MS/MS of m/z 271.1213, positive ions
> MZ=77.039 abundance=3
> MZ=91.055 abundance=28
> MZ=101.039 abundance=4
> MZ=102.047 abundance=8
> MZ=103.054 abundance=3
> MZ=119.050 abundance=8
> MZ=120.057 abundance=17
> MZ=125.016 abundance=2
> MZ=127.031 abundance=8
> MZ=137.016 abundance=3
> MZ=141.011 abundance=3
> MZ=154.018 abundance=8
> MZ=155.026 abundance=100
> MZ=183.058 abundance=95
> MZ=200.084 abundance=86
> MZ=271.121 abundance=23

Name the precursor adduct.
[M+H]+
Calculate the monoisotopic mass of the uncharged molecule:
270.1135
Which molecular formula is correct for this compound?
C13H19ClN2O2
Formula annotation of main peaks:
200.084 C10H15ClNO+, 183.058 C10H12ClO+, 155.026 C8H8ClO+, 154.018 C8H7ClO+, 91.055 C7H7+
Any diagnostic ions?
91.055 = benzyl/tropylium
Propose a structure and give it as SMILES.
CCOc1ccc(Cl)cc1CCNC(=O)CNC
Instrument:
Bruker timsTOF Pro 2
Energy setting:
stepped 20/40/60 eV
CCS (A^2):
160.8
